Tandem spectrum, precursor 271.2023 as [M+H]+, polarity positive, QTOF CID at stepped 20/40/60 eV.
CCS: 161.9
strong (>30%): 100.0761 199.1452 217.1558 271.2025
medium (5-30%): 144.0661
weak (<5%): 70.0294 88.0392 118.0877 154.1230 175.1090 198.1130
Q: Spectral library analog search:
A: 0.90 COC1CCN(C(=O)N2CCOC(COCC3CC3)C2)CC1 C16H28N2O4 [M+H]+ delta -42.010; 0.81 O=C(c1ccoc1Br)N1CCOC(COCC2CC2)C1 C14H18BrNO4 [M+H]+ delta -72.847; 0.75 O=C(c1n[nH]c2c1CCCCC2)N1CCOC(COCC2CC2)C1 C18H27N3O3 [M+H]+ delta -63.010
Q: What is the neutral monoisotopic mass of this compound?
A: 270.1943
Q: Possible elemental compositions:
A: C14H26N2O3 (+2.5 ppm), C12H23FN6 (-6.7 ppm), C14H26F4 (-7.6 ppm), C7H23FN8O2 (+8.2 ppm)
Q: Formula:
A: C14H26N2O3
Q: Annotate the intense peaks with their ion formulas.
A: 217.1558 C10H21N2O3+; 199.1452 C10H19N2O2+; 144.0661 C6H10NO3+; 100.0761 C5H10NO+; 88.0392 C3H6NO2+
Q: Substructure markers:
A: 100.0761 = methylene-morpholinium
Q: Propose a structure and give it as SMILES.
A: C1COC(COCC2CC2)CN1C(=O)N(C)C(C)C
